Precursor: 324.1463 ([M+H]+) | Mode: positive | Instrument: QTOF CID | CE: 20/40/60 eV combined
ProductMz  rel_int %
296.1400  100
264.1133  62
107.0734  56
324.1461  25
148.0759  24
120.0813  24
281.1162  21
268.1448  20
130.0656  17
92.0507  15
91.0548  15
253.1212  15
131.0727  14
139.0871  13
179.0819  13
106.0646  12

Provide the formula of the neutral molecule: C17H17N5O2
Q: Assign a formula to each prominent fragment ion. 139.0871 C7H11N2O+, 106.0646 C7H8N+, 92.0507 C6H6N+, 91.0548 C7H7+
Double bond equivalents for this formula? 12
Q: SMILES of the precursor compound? COc1ccc(C)nc1NC(=O)c1cn(-c2cccc(C)c2)nn1
